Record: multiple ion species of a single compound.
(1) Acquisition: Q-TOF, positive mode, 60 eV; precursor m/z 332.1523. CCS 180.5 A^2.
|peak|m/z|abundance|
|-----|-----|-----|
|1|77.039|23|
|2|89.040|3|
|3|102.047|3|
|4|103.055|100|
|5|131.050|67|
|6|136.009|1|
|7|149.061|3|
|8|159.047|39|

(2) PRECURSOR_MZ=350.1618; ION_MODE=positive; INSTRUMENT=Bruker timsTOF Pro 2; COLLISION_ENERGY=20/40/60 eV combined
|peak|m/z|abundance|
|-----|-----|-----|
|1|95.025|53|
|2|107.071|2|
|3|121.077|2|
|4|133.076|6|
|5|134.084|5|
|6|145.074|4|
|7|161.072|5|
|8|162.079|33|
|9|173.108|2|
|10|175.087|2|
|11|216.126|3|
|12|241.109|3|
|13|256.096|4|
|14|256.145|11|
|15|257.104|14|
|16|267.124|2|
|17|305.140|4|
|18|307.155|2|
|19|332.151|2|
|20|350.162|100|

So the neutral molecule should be 349.1556 from 332.1523 as [M+H-H2O]+; 349.1545 from 350.1618 as [M+H]+.
Formula: C19H19N5O2
Fragments: from the [M+H]+ precursor, 257.104 C13H13N4O2+; 256.145 C15H18N3O+; 134.084 C8H10N2+; 133.076 C8H9N2+; 95.025 C4H3N2O+
Smiles: N#CCC1(CN2C(=O)CCc3cc(NC(=O)c4cn[nH]c4)ccc32)CC1
